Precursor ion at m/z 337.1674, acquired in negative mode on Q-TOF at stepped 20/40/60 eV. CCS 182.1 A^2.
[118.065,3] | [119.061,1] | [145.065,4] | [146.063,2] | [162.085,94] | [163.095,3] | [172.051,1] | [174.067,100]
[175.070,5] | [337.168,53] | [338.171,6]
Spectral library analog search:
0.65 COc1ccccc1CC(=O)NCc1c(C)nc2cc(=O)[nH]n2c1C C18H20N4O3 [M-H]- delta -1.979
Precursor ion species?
[M-H]-
Exact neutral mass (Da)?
338.1743
Formula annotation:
C19H22N4O2
Major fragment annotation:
174.067 C9H8N3O-, 145.065 C10H9O-
Any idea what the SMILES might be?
c1(CC(C)C(=O)NCc2c(C)nc3cc(=O)[nH]n3c2C)ccccc1
